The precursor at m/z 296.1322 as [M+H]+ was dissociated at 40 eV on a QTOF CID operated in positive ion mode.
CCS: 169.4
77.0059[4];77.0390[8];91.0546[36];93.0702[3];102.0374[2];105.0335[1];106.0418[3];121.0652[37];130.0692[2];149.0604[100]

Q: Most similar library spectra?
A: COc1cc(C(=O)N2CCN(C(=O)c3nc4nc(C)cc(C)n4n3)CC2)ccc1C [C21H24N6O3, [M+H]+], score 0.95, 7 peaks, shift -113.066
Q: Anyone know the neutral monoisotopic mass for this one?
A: 295.1242
Q: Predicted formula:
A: C15H21NO3S
Q: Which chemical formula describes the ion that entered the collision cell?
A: C15H22NO3S+
Q: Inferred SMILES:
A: COc1cc(C(=O)N2CCS(=O)C(C)(C)C2)ccc1C
Q: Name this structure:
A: 4-(3-methoxy-4-methylbenzoyl)-2,2-dimethyl-1lambda4-thiomorpholin-1-one
